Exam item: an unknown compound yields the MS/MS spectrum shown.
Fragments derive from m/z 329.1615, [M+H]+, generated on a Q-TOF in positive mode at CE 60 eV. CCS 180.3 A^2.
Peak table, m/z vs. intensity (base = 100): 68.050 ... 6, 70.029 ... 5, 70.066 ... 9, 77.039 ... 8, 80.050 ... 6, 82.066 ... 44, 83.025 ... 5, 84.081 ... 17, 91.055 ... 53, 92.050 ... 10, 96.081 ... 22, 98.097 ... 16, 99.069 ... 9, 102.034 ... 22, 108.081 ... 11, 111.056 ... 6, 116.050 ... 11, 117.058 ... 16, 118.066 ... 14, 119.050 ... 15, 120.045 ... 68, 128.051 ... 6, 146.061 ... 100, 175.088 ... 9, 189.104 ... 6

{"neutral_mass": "328.1535", "precursor_ion": "C17H21N4O3+", "fragments": "146.061 C9H8NO+; 120.045 C7H6NO+; 117.058 C8H7N+; 102.034 C7H4N+; 96.081 C6H10N+; 91.055 C7H7+; 84.081 C5H10N+; 82.066 C5H8N+", "formula": "C17H20N4O3", "groups": "tertiary amine; nitrile; benzene ring; morpholine", "smiles": "Cc1noc(C2CN(CCOc3ccccc3C#N)CC(C)O2)n1"}
